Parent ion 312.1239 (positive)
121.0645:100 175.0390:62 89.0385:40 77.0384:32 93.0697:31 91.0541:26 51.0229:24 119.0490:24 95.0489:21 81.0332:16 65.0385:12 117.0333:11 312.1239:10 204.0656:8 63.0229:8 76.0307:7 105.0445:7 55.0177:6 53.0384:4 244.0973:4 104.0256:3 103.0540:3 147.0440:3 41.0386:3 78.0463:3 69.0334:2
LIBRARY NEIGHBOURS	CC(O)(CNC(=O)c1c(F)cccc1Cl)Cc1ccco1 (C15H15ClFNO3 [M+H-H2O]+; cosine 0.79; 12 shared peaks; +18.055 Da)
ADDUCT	[M+H-H2O]+
CANDIDATE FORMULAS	C11H25ClN3O4P (+0.2 ppm), C11H19N7O3S (+0.5 ppm), C10H21ClFN5O4 (+1.8 ppm), C18H19NO5 (+2.6 ppm); 21 CHNOPSFCl formulas within 5 ppm
FORMULA	C18H19NO5
FRAGMENTS	175.0390 C10H7O3+; 121.0645 C8H9O+; 93.0697 C7H9+; 89.0385 C7H5+; 77.0384 C6H5+
SMILES	COc1cccc2cc(C(=O)NCC(C)(O)Cc3ccco3)oc12
INSTRUMENT	Orbitrap ID-X, MSn scans merged into one pseudo-MS2
COLLISION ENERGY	stepped or merged NCE 20/30/40/60
